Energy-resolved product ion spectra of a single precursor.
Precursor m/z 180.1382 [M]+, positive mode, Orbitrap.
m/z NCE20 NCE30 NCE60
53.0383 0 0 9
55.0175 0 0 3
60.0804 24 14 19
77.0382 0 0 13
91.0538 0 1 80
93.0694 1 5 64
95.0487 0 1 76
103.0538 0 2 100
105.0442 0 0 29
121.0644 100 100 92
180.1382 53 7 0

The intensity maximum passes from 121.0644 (C8H9O+) at low energy to 103.0538 (C8H7+) at high energy.
Q: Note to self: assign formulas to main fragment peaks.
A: 121.0644 C8H9O+; 103.0538 C8H7+; 95.0487 C6H7O+; 93.0694 C7H9+; 91.0538 C7H7+; 77.0382 C6H5+; 60.0804 C3H10N+
Q: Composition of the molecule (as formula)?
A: C11H18NO+
Q: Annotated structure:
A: C[N+](C)(C)CCc1ccc(O)cc1
Q: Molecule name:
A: Candicine
